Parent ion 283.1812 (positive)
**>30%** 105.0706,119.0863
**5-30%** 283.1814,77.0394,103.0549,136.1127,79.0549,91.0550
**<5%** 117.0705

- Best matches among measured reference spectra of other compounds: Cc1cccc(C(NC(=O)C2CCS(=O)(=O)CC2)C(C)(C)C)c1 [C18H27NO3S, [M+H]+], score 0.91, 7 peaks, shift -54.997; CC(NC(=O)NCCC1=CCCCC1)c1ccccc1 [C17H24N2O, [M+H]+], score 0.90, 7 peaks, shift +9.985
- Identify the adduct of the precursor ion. [M+H]+
- MONOISOTOPIC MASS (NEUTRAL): 282.1732
- Candidate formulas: C15H23FN2O2 (-1.5 ppm), C18H22N2O (+2.5 ppm), C8H23FN8S (-4.0 ppm); 14 CHNOPSFCl formulas within 10 ppm
- State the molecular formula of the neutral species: C18H22N2O
- Determine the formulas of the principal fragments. 119.0863 C9H11+, 105.0706 C8H9+, 77.0394 C6H5+
- Any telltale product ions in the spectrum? 91.0550 = benzyl/tropylium, 77.0394 = phenyl
- Proposed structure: Cc1ccc(CNC(=O)NCCc2ccccc2C)cc1
- MS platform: Bruker timsTOF Pro 2
- CE: stepped 20/40/60 eV
- CCS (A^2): 164.6
